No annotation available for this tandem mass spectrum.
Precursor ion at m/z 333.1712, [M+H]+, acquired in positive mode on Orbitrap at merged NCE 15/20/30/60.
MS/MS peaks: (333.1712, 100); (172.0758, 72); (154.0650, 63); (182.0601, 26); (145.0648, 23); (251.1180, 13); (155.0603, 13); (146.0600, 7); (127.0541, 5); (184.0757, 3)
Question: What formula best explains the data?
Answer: C20H20N4O
Question: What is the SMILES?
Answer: Cc1cnn(C2CCN(C(=O)c3cncc(-c4ccccc4)c3)C2)c1
